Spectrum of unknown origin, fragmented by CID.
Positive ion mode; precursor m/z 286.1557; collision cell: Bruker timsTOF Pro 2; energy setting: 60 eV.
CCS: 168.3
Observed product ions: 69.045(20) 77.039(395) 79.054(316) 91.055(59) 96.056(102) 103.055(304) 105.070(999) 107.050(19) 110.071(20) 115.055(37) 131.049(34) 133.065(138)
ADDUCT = [M+H]+
FORMULA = C16H19N3O2
SMILES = CCn1cc(NC(=O)CC2CCOc3ccccc32)cn1
NAME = 2-(3,4-dihydro-2H-1-benzopyran-4-yl)-N-(1-ethyl-1H-pyrazol-4-yl)acetamide
